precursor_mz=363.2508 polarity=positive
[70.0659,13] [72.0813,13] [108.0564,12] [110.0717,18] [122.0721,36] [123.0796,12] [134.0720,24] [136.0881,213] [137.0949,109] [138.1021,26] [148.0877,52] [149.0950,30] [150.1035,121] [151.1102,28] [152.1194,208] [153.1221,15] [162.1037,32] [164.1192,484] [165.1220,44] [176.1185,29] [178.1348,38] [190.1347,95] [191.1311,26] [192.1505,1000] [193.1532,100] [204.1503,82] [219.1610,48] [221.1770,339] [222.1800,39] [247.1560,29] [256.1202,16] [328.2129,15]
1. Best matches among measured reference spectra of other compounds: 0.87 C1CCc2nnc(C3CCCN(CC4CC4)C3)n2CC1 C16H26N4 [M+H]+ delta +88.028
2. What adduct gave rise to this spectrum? [M+H]+
3. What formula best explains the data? C18H30N6O2
4. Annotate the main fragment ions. 221.1770 C12H21N4+; 192.1505 C11H18N3+; 164.1192 C9H14N3+; 152.1194 C8H14N3+; 136.0881 C7H10N3+
5. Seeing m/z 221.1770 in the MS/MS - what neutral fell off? C6H10N2O2
6. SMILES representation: O=C(C(CCC)NC(N)=O)N1CCCC(c2nnc3n2CCCCC3)C1
7. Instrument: Bruker timsTOF Pro 2
8. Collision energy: 60 eV
9. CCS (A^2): 189.0
